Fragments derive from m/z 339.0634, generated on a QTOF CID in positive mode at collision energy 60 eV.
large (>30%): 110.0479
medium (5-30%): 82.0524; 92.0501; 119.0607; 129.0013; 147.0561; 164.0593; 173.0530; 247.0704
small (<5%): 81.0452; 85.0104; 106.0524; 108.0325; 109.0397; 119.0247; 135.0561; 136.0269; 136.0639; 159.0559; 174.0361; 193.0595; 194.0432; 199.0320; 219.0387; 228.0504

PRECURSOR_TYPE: [M+H]+
Computed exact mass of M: 338.0548
Precursor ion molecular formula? C12H14F3N2O4S+
Fragment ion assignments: 119.0607 C7H7N2+, 110.0479 C5H6N2O+, 109.0397 C5H5N2O+, 82.0524 C4H6N2+
Loss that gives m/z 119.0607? C5H7F3O4S
Formula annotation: C12H13F3N2O4S
Structure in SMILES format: O=C(Nc1ccc(OCC(F)(F)F)nc1)C1CCS(=O)(=O)C1
Name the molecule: 1,1-dioxo-N-[6-(2,2,2-trifluoroethoxy)pyridin-3-yl]-1lambda6-thiolane-3-carboxamide
